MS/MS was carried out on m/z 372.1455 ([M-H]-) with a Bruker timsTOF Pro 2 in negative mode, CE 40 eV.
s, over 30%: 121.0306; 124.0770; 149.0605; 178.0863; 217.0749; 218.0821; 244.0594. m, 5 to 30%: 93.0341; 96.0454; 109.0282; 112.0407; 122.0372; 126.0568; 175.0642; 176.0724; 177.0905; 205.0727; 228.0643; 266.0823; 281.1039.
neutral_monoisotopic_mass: 373.1525. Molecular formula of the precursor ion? C20H22NO6-. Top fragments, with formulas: 218.0821 C12H12NO3-; 217.0749 C12H11NO3-; 149.0605 C9H9O2-; 124.0770 C7H10NO-; 121.0306 C7H5O2-. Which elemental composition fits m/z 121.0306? C7H5O2-. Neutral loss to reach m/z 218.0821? C8H10O3. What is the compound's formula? C20H23NO6. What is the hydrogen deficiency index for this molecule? 10. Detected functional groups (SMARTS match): carboxylic acid; amide; benzene ring; furan. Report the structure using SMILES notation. c1(C)oc(CN(C)C(=O)C2COc3c(cccc3OCC)C2)cc1C(=O)O.
